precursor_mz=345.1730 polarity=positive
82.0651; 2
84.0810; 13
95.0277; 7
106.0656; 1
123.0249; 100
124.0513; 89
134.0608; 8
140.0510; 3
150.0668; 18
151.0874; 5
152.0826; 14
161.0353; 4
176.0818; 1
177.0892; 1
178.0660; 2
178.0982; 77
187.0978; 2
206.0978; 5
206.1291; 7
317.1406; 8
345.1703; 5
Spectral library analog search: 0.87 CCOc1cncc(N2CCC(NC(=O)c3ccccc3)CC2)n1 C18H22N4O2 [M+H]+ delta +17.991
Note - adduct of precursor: [M+H]+
Possible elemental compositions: C11H21FN10S (+0.5 ppm), C10H28N6O3S2 (-2.1 ppm), C18H21FN4O2 (+2.5 ppm), C18H30ClO2P (-4.3 ppm), C20H24O5 (+9.7 ppm); 54 CHNOPSFCl formulas within 10 ppm
Based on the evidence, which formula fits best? C18H21FN4O2
Substructure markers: 84.0810 = tetrahydropyridinium (piperidine type)
Which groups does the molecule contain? amide, benzene ring, piperidine, pyrimidine, aryl fluoride
What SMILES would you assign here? CCOc1cc(N2CCC(NC(=O)c3ccccc3F)CC2)ncn1
Instrument: Bruker timsTOF Pro 2
Collision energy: 40 eV
CCS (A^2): 188.2
